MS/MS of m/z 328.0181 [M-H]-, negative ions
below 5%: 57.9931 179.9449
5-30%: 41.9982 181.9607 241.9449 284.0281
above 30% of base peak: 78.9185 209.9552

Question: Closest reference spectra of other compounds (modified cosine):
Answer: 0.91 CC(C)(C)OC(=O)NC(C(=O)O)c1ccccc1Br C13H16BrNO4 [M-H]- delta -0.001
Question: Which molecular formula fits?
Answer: C13H16BrNO4
Question: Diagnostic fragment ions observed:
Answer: 78.9185 = bromide, 41.9982 = cyanate
Question: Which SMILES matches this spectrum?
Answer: CC(C)(C)OC(=O)NC(C(=O)O)c1ccc(Br)cc1
Question: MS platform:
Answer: Orbitrap ID-X, MSn scans merged into one pseudo-MS2
Question: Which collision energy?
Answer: merged NCE 15/20/40/60
